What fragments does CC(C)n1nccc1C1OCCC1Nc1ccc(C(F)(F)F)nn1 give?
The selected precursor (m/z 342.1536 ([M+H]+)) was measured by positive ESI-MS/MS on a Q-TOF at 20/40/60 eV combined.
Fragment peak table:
[81.0453,229]
[95.0245,377] = C4H3N2O+
[109.0764,229] = C6H9N2+
[137.0714,313] = C7H9N2O+
[179.1183,348] = C10H15N2O+
[282.0967,328] = C12H11F3N5+
[300.1074,810] = C12H13F3N5O+
[342.1542,999] = C15H19F3N5O+
Collision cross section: 172.8
